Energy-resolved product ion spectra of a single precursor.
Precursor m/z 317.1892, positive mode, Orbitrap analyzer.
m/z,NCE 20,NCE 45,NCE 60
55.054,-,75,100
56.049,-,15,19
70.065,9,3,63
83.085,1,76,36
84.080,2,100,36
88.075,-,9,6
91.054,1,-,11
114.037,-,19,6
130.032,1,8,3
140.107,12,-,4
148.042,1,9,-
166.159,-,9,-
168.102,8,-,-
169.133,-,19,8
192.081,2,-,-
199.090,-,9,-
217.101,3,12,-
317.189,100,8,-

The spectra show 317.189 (C15H29N2O3S+) as the strongest signal at low energy, with 55.054 (C4H7+) taking its place at high energy.
Ionization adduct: [M+H]+
What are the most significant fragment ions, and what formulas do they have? 217.101 C9H17N2O2S+; 169.133 C9H17N2O+; 140.107 C8H14NO+; 114.037 C5H8NS+; 91.054 C7H7+; 84.080 C5H10N+; 83.085 C6H11+; 70.065 C4H8N+
Neutral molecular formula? C15H28N2O3S
Identify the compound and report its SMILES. O=S(=O)(C1CCCCC1)N1CCC(N2CCOCC2)CC1
